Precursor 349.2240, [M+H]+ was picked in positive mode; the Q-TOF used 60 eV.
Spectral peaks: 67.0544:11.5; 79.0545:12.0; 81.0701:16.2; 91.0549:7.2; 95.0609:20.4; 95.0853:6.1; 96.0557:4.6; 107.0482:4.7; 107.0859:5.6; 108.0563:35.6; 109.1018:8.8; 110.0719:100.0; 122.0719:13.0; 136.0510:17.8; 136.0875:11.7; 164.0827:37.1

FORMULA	C18H28N4O3
SMILES	CC(C)C1CC(CC(=O)NC2CCN(c3cnn(C)c3)C2=O)CCO1
